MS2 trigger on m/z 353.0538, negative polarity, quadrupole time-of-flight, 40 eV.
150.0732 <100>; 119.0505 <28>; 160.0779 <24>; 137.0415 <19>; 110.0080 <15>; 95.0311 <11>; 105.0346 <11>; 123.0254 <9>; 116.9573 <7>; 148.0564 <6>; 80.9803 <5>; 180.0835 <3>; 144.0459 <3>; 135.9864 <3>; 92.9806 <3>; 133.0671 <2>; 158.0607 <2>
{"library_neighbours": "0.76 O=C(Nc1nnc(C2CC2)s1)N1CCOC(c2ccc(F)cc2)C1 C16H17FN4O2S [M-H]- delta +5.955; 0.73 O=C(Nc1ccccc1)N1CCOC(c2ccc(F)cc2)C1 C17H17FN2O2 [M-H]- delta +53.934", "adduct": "[M-H]-", "neutral_mass": "354.0605", "formula": "C16H16ClFN2O2S", "smiles": "O=C(NCc1ccc(Cl)s1)N1CCOC(c2ccc(F)cc2)C1"}
